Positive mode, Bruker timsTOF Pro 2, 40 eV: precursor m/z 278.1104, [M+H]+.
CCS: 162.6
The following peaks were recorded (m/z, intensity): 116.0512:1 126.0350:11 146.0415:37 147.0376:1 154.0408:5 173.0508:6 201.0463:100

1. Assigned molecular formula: C14H13F2N3O
2. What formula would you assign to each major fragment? 201.0463 C11H6FN2O+; 173.0508 C10H6FN2+
3. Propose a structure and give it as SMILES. CC(F)CNC(=O)c1ccc(-c2cncnc2)cc1F
